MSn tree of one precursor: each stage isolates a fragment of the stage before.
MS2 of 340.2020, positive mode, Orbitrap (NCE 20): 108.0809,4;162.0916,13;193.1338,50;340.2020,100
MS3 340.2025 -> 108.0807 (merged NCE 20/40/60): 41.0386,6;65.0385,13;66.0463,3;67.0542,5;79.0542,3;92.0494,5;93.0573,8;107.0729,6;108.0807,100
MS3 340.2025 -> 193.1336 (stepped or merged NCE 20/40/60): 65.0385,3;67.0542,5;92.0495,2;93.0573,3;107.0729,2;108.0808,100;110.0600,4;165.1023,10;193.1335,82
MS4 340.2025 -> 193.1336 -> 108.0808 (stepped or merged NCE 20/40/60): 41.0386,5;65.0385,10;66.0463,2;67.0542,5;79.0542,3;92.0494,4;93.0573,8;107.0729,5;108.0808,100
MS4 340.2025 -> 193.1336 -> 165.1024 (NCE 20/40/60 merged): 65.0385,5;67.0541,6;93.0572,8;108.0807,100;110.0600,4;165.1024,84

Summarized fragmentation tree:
C20H26N3O2+ -(C13H16N2O2)-> C7H10N+
C20H26N3O2+ -(C9H9NO)-> C11H17N2O+ -(C4H7NO)-> C7H10N+
C20H26N3O2+ -(C9H9NO)-> C11H17N2O+ -(C2H4)-> C9H13N2O+
Adduct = [M+H]+
Formula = C20H25N3O2
Class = N-alkylindoles
Smiles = COc1ccc2c(ccn2CCCNC(=O)Cn2c(C)ccc2C)c1
Name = 2-(2,5-dimethyl-1H-pyrrol-1-yl)-N-[3-(5-methoxy-1H-indol-1-yl)propyl]acetamide
